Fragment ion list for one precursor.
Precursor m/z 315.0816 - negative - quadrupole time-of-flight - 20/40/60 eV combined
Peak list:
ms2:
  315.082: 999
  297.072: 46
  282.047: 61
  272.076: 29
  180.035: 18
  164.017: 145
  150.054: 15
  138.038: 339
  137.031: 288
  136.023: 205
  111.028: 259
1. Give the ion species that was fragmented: [M-H]-
2. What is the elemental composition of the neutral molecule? C16H16N2O3S
3. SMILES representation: O(C)c1cccc(C(=O)Nc2sc3c(c2C(N)=O)CCC3)c1
4. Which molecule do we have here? 2-(3-methoxybenzamido)-4H,5H,6H-cyclopenta[b]thiophene-3-carboxamide
